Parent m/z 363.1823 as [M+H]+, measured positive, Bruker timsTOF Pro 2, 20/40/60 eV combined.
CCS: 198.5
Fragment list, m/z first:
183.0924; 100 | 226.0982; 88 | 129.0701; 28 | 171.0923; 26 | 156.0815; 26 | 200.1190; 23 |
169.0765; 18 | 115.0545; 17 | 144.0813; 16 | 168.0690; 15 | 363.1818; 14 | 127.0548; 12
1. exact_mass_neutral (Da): 362.1743
2. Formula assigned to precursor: C21H23N4O2+
3. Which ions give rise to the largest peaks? 226.0982 C13H12N3O+, 200.1190 C12H14N3+, 183.0924 C12H11N2+, 171.0923 C11H11N2+, 156.0815 C11H10N+
4. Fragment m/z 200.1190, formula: C12H14N3+
5. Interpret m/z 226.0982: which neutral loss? C8H11NO
6. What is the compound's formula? C21H22N4O2
7. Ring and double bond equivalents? 13
8. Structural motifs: urea; benzene ring; imidazole
9. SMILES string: CCOc1ccc(NC(=O)N2CCc3[nH]cnc3C2c2ccccc2)cc1
10. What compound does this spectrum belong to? N-(4-ethoxyphenyl)-4-phenyl-1H,4H,5H,6H,7H-imidazo[4,5-c]pyridine-5-carboxamide
